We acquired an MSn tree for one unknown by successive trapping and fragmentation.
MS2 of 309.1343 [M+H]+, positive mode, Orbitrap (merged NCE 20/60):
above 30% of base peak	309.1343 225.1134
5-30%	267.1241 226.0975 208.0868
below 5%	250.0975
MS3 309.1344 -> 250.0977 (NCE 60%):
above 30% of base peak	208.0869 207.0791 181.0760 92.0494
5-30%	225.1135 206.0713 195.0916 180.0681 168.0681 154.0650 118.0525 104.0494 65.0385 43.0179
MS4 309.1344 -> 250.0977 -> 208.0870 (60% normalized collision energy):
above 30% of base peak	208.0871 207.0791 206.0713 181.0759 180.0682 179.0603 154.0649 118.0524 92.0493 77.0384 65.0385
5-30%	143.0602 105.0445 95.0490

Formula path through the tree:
C17H17N4O2+ -(C2H5NO)-> C15H12N3O+ -(C2H2O)-> C13H10N3+
Determine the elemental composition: C17H16N4O2. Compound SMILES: CC(=O)Nc1cc(NC(C)=O)cc(-c2nc3ccccc3[nH]2)c1.
